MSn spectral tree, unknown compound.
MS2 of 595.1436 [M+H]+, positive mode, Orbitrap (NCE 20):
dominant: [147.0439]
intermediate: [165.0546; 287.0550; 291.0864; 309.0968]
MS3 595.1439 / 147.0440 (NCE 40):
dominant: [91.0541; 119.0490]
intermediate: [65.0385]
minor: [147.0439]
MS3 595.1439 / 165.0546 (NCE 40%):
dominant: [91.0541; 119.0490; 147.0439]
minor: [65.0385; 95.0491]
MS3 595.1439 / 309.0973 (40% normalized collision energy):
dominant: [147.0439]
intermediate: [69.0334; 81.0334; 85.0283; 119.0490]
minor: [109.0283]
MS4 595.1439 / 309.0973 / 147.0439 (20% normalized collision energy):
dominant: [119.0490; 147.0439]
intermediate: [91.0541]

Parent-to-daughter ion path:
C30H27O13+, minus C21H20O11 gives C9H7O2+
C30H27O13+, minus C21H18O10 gives C9H9O3+
C30H27O13+, minus C15H10O6 gives C15H17O7+, minus C6H10O5 gives C9H7O2+
Q: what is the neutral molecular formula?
C30H26O13
Any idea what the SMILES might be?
O=C(C=Cc1ccc(O)cc1)OCC1OC(Oc2c(-c3ccc(O)cc3)oc3cc(O)cc(O)c3c2=O)C(O)C(O)C1O
Identify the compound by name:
Tiliroside
Reported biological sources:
Quercus ilex, Phlomoides spectabilis and others
